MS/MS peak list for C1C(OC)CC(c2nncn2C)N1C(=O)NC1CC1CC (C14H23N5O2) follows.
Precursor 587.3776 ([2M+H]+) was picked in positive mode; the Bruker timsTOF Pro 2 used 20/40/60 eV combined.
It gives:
84.055   100 <C3H6N3+>
100.076   80 <C5H10NO+>
183.126   45
184.118   3 <C7H14N5O+>
294.194   69 <C14H24N5O2+>
CCS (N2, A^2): 241.2
